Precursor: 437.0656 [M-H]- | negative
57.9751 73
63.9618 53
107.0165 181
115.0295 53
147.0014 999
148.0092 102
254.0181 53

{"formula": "C19H22N2O4S3", "class": "Sulfanilides", "smiles": "CCCS(=O)(=O)c1nc2ccc(NS(=O)(=O)Cc3cc(C)ccc3C)cc2s1", "name": "1-(2,5-DIMETHYLPHENYL)-N-[2-(PROPANE-1-SULFONYL)-1,3-BENZOTHIAZOL-6-YL]METHANESULFONAMIDE", "instrument": "Orbitrap ID-X", "collision_energy": "60% (normalized)"}
